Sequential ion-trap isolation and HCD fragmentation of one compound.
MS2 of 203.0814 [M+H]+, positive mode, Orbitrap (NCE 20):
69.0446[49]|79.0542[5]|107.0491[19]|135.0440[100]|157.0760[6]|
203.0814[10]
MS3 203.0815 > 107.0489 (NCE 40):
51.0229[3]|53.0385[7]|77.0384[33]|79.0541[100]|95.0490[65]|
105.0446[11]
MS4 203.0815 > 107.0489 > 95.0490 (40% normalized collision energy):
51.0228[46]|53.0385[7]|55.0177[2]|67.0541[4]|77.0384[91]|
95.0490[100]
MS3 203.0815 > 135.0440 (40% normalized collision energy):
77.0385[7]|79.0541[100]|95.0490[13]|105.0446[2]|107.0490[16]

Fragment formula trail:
C11H11N2O2+ -(C4H4N2O)-> C7H7O+ -(C)-> C6H7O+
C11H11N2O2+ -(C3H4N2)-> C8H7O2+
Question: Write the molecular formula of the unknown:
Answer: C11H10N2O2
Question: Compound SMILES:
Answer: O=C(O)C(c1ccccc1)n1cccn1
